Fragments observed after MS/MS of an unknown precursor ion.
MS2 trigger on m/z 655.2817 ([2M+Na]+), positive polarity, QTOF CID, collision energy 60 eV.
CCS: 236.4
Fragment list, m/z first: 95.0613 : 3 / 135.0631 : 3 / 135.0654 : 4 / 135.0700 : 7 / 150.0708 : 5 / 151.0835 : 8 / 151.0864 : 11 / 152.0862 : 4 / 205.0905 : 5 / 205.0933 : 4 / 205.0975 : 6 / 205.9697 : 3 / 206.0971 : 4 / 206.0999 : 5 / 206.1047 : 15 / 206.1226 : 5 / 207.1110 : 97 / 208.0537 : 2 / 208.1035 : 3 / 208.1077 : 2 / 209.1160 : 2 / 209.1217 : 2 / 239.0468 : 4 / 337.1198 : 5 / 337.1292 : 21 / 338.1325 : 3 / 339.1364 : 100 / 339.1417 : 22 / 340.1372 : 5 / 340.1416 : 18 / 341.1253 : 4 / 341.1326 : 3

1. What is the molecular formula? C14H24N2O4S
2. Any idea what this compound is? 1-(4-acetylpiperazin-1-yl)-2-(cyclopentanesulfonyl)propan-1-one
3. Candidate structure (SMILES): CC(=O)N1CCN(C(=O)C(C)S(=O)(=O)C2CCCC2)CC1
